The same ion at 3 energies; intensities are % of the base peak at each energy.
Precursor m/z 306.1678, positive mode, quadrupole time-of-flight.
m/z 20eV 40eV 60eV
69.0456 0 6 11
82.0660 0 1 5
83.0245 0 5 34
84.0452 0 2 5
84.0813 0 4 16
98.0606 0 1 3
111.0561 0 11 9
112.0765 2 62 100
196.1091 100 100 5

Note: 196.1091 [C9H14N3O2+] is the top peak at low CE, replaced by 112.0765 [C6H10NO+] once the energy is high.
ADDUCT: [M+H]+
FRAGMENTS: 196.1091 C9H14N3O2+, 112.0765 C6H10NO+, 111.0561 C5H7N2O+, 84.0813 C5H10N+, 83.0245 C3H3N2O+, 69.0456 C3H5N2+
FORMULA: C13H19N7O2
SMILES: C1(c2nc(C)no2)CN(Cc2nnnn2C2CC2)CC(C)O1
